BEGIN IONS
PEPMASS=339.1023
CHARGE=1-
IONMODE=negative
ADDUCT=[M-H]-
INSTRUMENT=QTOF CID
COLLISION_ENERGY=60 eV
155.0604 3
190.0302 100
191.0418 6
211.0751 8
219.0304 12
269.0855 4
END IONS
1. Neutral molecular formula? C18H17ClN4O
2. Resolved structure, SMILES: c1(C)[nH]c(-c2cccc(Cl)c2)nc1C(=O)N(C)Cc1ccccn1
3. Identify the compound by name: 2-(3-chlorophenyl)-N,5-dimethyl-N-[(pyridin-2-yl)methyl]-1H-imidazole-4-carboxamide
